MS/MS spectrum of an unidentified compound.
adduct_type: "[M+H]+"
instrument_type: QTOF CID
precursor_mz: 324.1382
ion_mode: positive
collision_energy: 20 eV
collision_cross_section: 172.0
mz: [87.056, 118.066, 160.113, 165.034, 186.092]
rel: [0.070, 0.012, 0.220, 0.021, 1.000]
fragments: 186.092 C12H12NO+, 160.113 C11H14N+, 87.056 C3H7N2O+
formula: C15H21N3O3S
rdbe: 7
smiles: CCCn1c(C(=O)NCCNS(C)(=O)=O)cc2ccccc21
